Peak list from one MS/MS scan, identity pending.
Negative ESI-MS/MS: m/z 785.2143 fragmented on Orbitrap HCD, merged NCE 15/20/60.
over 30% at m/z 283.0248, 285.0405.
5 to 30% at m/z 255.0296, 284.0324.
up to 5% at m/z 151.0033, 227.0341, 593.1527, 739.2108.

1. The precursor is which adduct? [M+HCOO]-
2. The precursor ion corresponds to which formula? C34H41O21-
3. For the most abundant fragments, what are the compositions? 285.0405 C15H9O6-; 284.0324 C15H8O6-; 283.0248 C15H7O6-
4. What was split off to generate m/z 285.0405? C19H32O15
5. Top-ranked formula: C33H40O19
6. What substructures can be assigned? phenol, alcohol, glycoside, benzene ring
7. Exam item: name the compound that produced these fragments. Grosvenorine
8. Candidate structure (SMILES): CC1OC(Oc2c(-c3ccc(O)cc3)oc3cc(OC4OC(C)C(O)C(O)C4OC4OC(CO)C(O)C(O)C4O)cc(O)c3c2=O)C(O)C(O)C1O
